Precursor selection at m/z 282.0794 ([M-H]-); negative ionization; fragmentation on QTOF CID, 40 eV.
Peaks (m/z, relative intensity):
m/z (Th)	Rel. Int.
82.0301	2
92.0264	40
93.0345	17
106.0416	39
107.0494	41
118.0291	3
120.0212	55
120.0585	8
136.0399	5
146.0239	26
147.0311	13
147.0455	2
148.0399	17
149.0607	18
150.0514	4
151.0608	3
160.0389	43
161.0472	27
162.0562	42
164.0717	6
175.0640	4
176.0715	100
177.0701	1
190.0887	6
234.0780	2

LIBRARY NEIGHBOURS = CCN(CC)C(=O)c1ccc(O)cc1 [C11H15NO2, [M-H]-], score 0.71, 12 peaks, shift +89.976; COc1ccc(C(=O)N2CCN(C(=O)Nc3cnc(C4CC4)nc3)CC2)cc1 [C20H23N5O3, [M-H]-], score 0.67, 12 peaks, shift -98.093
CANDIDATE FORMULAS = C9H10F5N5 (+3.7 ppm), C13H17NO4S (-4.1 ppm), C10H18FNO5S (-8.1 ppm); 28 CHNOPSFCl formulas within 10 ppm
FORMULA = C13H17NO4S
FRAGMENTS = 176.0715 C10H10NO2-, 162.0562 C9H8NO2-, 161.0472 C9H7NO2-, 160.0389 C9H6NO2-, 120.0212 C7H4O2-, 107.0494 C7H7O-, 106.0416 C7H6O-, 92.0264 C6H4O-
GROUPS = carboxylic acid; amide; methoxy; thioether; benzene ring
SMILES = COc1ccc(C(=O)NC(CCSC)C(=O)O)cc1
